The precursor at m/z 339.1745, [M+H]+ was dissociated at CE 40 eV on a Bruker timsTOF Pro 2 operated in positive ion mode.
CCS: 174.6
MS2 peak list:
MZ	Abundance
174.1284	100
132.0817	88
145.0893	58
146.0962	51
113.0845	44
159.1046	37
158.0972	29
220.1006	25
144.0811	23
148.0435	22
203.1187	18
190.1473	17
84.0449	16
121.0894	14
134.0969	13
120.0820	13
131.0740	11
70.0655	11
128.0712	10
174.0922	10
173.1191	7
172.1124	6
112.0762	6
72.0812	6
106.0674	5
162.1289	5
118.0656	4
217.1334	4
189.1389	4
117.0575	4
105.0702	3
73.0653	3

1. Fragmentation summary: 174.1284 C12H16N+; 146.0962 C10H12N+; 145.0893 C10H11N+; 132.0817 C9H10N+; 113.0845 C6H11NO+
2. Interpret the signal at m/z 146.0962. C10H12N+
3. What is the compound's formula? C17H26N2O3S
4. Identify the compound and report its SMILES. CCCS(=O)(=O)CC(=O)N1Cc2ccccc2N(C)CC1CC
